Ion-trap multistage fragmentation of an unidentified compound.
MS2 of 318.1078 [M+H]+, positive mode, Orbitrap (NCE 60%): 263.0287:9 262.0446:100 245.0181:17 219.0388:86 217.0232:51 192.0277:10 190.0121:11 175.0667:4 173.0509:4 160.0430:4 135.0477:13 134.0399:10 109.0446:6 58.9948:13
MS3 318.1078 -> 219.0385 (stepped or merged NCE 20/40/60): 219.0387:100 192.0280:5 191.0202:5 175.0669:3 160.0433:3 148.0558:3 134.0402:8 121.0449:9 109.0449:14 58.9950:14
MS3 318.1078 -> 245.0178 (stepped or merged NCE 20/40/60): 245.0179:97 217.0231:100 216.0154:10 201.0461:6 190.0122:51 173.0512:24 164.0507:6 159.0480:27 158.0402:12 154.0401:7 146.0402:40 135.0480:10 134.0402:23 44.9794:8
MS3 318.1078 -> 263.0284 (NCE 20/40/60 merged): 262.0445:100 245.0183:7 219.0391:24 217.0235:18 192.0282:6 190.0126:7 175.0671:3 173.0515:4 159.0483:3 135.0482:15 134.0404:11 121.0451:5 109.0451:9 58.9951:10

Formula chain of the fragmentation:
C16H17FN3OS+ -(C5H9NO)-> C11H8FN2S+
C16H17FN3OS+ -(C4H11N)-> C12H6FN2OS+
C16H17FN3OS+ -(CH10FN)-> C15H7N2OS+
formula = C16H16FN3OS
smiles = CC(C)(C)NC(=O)c1csc2nc(-c3ccc(F)cc3)cn12
